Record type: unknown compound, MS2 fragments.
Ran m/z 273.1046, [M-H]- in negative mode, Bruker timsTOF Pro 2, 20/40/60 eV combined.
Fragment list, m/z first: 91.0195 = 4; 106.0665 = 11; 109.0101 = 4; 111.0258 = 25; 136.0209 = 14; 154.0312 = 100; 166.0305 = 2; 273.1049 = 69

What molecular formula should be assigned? C15H15FN2O2
Suggested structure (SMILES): CC(CNC(=O)c1cc(F)ccc1O)c1ccncc1
Library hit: 5-fluoro-2-hydroxy-N-[2-(pyridin-4-yl)propyl]benzamide
